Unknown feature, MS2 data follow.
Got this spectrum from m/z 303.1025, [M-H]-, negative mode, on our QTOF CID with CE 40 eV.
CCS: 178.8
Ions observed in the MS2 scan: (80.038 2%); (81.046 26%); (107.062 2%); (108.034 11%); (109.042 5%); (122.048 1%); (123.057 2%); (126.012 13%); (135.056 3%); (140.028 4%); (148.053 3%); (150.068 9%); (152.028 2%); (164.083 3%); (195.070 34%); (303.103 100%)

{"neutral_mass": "304.1091", "precursor_ion": "C15H16ClN4O-", "formula": "C15H17ClN4O", "smiles": "Cc1[nH]ncc1C(=O)N1CCN(c2cccc(Cl)c2)CC1", "name": "1-(3-chlorophenyl)-4-(5-methyl-1H-pyrazole-4-carbonyl)piperazine"}
